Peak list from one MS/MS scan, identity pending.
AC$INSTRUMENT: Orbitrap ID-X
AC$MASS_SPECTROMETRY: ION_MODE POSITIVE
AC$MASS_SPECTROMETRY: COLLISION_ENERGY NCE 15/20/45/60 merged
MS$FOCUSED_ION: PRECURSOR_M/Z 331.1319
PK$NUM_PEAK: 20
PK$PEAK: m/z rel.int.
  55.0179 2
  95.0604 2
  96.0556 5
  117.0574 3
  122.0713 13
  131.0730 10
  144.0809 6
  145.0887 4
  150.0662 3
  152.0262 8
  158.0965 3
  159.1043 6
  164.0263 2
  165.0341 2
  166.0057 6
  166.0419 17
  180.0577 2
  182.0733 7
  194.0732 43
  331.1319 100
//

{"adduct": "[M+H]+", "neutral_mass": "330.1247", "precursor_ion": "C17H20ClN4O+", "fragments": "194.0732 C11H13ClN+; 166.0419 C9H9ClN+; 122.0713 C6H8N3+", "formula": "C17H19ClN4O", "smiles": "CC1(C)CN(C(=O)C2CCc3nncn3C2)c2cccc(Cl)c21"}
